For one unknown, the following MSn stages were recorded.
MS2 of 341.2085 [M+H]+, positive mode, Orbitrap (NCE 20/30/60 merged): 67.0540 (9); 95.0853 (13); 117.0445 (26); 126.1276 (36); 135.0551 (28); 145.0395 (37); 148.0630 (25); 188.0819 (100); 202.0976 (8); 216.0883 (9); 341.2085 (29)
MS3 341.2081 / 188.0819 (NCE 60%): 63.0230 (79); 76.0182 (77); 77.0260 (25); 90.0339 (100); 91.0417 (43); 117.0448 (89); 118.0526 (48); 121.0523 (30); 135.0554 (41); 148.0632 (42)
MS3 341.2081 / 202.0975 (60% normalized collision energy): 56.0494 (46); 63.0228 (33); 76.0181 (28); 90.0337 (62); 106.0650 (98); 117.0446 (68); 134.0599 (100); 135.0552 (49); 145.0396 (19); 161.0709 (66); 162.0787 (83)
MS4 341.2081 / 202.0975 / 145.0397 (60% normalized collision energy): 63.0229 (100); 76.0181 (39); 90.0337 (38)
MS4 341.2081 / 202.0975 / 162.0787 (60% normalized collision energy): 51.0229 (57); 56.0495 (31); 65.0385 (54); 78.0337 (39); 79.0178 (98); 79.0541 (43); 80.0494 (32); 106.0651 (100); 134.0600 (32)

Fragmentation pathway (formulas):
C18H25N6O+, minus C8H15N3 gives C10H10N3O+
C18H25N6O+, minus C7H13N3 gives C11H12N3O+, minus C3H7N gives C8H5N2O+
C18H25N6O+, minus C7H13N3 gives C11H12N3O+, minus C2H2N gives C9H10N2O+
{"formula": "C18H24N6O", "smiles": "CN1CCN(C(=O)c2cncc(-n3ccnn3)c2)C2(CCCCC2)C1"}
